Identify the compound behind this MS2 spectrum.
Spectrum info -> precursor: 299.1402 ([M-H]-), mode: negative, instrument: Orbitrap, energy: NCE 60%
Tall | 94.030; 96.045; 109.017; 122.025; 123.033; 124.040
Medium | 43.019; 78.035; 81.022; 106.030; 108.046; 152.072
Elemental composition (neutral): C17H20N2O3. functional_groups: amide, benzene ring, pyridine. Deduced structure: n1(C)cc(OCC)c(=O)cc1C(=O)Nc1ccccc1CC.
